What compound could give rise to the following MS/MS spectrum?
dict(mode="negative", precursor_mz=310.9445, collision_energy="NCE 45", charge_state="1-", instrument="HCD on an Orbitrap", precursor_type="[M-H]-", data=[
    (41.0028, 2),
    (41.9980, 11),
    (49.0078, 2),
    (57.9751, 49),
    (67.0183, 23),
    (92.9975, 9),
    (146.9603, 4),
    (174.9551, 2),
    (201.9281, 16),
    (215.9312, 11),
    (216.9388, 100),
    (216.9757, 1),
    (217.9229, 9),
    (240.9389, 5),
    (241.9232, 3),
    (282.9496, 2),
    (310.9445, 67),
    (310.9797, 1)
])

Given [M-H]-, one obtains M = 310.9445 + 1.0073 = 311.9518 Da.
Tolerance 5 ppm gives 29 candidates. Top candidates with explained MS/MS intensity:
C11H6ClN2O3PS -2.4 ppm, 97%
C12H6Cl2N2O2S -3.0 ppm, 97%
C8H9O7PS2 -3.1 ppm, 62%
C6H8F3O5PS2 +4.8 ppm, 72%
C10H5Cl2F3N2S +4.9 ppm, 74%
Candidate C12H6Cl2N2O2S preferred (-3.0 ppm, RDBE 10); candidates such as C11H6ClN2O3PS achieve the same coverage only with more heteroatom kinds.
Proposed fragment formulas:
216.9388 C7H3Cl2N2S-, loss of C5H2O2
215.9312 C7H2Cl2N2S-, loss of C5H3O2
201.9281 C7H2Cl2NS-, loss of C5H3NO2
67.0183 C4H3O-, loss of C8H2Cl2N2OS
41.9980 CNO-, loss of C11H5Cl2NOS; cyanate
Which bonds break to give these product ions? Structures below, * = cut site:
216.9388 *Nc1nc2c(Cl)ccc(Cl)c2s1
215.9312 *Nc1nc2c(Cl)ccc(Cl)c2s1
201.9281 *c1nc2c(Cl)ccc(Cl)c2s1
67.0183 *c1ccco1
Everything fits c1cc(Cl)c2nc(NC(=O)c3ccco3)sc2c1Cl, a C12H6Cl2N2O2S molecule.
